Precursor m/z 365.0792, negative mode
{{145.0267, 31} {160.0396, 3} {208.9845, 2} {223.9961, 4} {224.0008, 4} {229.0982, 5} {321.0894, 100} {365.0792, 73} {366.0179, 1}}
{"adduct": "[M-H]-", "candidate_formulas": "C14H17F3N2O4S (+1.0 ppm), C14H23ClN2O3S2 (+7.1 ppm), C13H25Cl2FO4S (+8.2 ppm), C10H24Cl2N4O4S (-8.3 ppm), C18H17F2O4P (+8.8 ppm); 148 CHNOPSFCl formulas within 10 ppm", "formula": "C14H17F3N2O4S", "precursor_ion": "C14H16F3N2O4S-", "groups": "carboxylic acid, tertiary amine, sulfonamide, benzene ring, piperazine, trifluoromethyl", "smiles": "CC(C(=O)O)N1CCN(S(=O)(=O)c2cccc(C(F)(F)F)c2)CC1", "instrument": "Bruker timsTOF Pro 2", "collision_energy": "20/40/60 eV combined", "ccs": "182.3"}
